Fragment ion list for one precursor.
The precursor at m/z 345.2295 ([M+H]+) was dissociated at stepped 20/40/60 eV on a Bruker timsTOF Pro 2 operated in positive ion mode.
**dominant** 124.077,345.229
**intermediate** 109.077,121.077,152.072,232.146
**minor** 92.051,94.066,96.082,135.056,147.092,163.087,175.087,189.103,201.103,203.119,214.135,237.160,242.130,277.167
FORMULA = C19H28N4O2
NAME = 1-{[(1-cyclopropylethyl)carbamoyl]methyl}-N-(6-methylpyridin-2-yl)piperidine-3-carboxamide
SMILES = Cc1cccc(NC(=O)C2CCCN(CC(=O)NC(C)C3CC3)C2)n1
